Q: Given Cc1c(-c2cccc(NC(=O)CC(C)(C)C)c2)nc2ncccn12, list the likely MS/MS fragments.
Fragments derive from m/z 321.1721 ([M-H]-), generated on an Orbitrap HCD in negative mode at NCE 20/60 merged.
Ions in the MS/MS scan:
major, > 30 %	321.172
moderate, 5–30 %	223.098
minor, ≤ 5 %	141.070 97.065 263.092
